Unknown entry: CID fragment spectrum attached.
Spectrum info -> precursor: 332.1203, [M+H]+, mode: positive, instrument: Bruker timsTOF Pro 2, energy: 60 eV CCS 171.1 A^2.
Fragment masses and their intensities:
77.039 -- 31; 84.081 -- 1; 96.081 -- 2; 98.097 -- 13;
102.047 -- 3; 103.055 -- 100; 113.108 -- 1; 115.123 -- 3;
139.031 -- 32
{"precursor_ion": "C14H23ClN3O2S+", "fragments": "139.031 C8H8Cl+; 103.055 C8H7+; 102.047 C8H6+; 98.097 C6H12N+; 77.039 C6H5+", "diagnostic_ions": "77.039 = phenyl", "formula": "C14H22ClN3O2S", "rdbe": "5", "smiles": "CC(c1ccccc1Cl)N1CCCC(CNS(N)(=O)=O)C1", "name": "N-({1-[1-(2-chlorophenyl)ethyl]piperidin-3-yl}methyl)aminosulfonamide"}
